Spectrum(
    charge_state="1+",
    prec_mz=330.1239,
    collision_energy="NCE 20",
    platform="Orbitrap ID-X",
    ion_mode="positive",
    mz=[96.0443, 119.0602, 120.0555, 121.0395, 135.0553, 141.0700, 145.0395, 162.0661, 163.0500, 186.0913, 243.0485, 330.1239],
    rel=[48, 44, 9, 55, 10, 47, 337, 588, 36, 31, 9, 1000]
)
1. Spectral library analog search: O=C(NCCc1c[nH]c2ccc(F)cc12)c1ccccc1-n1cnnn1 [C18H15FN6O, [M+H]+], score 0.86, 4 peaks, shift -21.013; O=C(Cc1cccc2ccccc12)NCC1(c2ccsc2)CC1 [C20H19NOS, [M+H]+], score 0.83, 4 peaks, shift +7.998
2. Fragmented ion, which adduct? [M+H]+
3. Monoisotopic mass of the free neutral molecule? 329.1164
4. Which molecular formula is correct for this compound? C20H15N3O2
5. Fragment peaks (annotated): 162.0661 C8H8N3O+, 145.0395 C8H5N2O+, 141.0700 C11H9+
6. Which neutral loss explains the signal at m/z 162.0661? C12H8O
7. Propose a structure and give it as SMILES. c1cccnc1-c1cc(NC(=O)Cc2cccc3ccccc23)on1
8. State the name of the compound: 2-(NAPHTHALEN-1-YL)-N-[3-(PYRIDIN-2-YL)-1,2-OXAZOL-5-YL]ACETAMIDE
